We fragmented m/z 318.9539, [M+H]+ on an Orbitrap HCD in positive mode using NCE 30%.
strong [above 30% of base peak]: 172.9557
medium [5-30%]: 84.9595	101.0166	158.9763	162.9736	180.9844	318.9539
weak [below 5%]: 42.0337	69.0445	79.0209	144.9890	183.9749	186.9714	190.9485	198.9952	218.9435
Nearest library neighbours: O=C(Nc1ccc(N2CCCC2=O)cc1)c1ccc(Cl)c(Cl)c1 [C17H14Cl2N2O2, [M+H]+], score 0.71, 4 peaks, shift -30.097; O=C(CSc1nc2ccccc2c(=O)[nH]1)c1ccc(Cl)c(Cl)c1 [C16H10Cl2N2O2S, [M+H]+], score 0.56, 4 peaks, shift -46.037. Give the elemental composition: C11H8Cl2N2OS2. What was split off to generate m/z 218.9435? C3H4N2S. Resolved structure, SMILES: Cc1nnc(SCC(=O)c2ccc(Cl)c(Cl)c2)s1.
